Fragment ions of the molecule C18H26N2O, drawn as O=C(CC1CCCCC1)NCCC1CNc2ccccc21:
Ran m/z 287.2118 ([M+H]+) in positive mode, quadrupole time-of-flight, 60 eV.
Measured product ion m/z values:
+++ (above 30% of base peak): 118.0655
++ (5-30%): 91.0541 117.0576
+ (below 5%): 97.1015 106.0652 130.0654 131.0729 146.0967
Collision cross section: 173.7
